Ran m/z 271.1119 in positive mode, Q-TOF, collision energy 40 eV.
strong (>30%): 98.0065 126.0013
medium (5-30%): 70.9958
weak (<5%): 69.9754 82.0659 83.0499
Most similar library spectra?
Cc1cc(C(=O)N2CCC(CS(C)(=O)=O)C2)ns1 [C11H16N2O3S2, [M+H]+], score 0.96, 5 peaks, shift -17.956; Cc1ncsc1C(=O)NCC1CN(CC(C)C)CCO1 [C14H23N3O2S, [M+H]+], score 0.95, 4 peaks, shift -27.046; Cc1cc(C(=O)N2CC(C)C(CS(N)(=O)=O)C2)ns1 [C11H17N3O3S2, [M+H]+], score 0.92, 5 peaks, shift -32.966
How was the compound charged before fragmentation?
[M+H]+
Formulas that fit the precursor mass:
C12H16ClFN4 (-0.5 ppm), C10H12F2N6O (+2.1 ppm), C12H18N2O3S (+3.0 ppm), C17H15FO2 (-3.6 ppm); 28 CHNOPSFCl formulas within 10 ppm
Identify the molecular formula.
C12H18N2O3S
Write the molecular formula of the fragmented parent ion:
C12H19N2O3S+
Present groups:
amide, alcohol, pyrrolidine
Report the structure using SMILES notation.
CCOC1CN(C(=O)c2cc(C)sn2)CC1CO
Exam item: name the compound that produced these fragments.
[4-ethoxy-1-(5-methyl-1,2-thiazole-3-carbonyl)pyrrolidin-3-yl]methanol
